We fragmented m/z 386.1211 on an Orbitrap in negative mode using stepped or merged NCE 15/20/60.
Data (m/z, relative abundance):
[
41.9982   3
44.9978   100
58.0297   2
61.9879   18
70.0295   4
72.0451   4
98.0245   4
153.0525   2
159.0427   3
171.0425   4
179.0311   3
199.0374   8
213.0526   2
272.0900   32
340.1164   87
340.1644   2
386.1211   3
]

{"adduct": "[M+HCOO]-", "formula": "C17H18F3NO3", "smiles": "c1(C(C)(O)CNC(=O)CCc2ccc(C(F)(F)F)cc2)ccco1"}
